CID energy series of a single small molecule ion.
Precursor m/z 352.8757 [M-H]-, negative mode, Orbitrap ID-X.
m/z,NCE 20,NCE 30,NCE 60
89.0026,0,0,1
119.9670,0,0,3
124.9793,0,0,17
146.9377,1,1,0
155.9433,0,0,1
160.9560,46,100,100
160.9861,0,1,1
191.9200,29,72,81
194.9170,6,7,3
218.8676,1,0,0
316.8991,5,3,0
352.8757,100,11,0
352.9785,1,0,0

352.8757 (C12H5Cl4O2S-) is most intense at low collision energy but is overtaken by 160.9560 (C6H3Cl2O-) at high collision energy.
Fragments: 191.9200 C6H2Cl2OS-; 160.9560 C6H3Cl2O-; 124.9793 C6H2ClO-
Formula: C12H6Cl4O2S
Name: bithionol
Smiles: Oc1c(Cl)cc(Cl)cc1Sc1cc(Cl)cc(Cl)c1O
